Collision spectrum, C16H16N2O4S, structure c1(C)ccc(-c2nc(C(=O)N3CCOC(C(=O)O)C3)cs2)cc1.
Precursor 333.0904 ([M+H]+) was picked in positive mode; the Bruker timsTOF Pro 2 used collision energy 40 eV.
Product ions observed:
+++ (over 30%): m/z 174.038 [C10H8NS+]	202.033 [C11H8NOS+]
++ (5 to 30%): m/z 130.066
+ (up to 5%): m/z 159.016	220.044
